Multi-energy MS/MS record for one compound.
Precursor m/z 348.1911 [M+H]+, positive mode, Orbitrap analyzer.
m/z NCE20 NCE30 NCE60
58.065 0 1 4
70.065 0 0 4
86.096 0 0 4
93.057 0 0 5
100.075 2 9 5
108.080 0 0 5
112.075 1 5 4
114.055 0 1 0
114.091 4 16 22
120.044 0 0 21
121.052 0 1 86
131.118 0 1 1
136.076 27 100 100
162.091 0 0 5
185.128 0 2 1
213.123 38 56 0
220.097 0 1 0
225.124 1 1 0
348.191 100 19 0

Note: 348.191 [C18H26N3O4+] is the top peak at low CE, replaced by 136.076 [C8H10NO+] once the energy is high.
1. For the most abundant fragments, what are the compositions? 213.123 C10H17N2O3+; 136.076 C8H10NO+; 121.052 C7H7NO+; 120.044 C7H6NO+; 114.091 C6H12NO+
2. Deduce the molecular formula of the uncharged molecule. C18H25N3O4
3. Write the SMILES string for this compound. COc1ccccc1N1CC(C(=O)NCC2CN(C)CCO2)CC1=O
